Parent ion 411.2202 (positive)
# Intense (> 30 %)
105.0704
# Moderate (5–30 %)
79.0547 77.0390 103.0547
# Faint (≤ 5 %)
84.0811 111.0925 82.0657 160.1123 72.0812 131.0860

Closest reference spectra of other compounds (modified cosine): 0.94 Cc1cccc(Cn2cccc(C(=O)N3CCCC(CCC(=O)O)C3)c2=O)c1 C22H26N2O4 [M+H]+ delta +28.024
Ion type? [M+H]+
Exact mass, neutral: 410.2118
Empirical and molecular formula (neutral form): C23H27FN4O2
Peak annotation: 105.0704 C8H9+; 79.0547 C6H7+; 77.0390 C6H5+
Anyone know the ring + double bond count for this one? 12
Detected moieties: tertiary amine, benzene ring, aryl fluoride
Which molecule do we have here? 1-({3-[(4-fluorophenoxy)methyl]-1,2,4-oxadiazol-5-yl}methyl)-4-[(2-methylphenyl)methyl]-1,4-diazepane
Structure, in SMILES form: Cc1ccccc1CN1CCCN(Cc2nc(COc3ccc(F)cc3)no2)CC1
MS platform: Bruker timsTOF Pro 2
CE: 60 eV
Collision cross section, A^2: 193.1
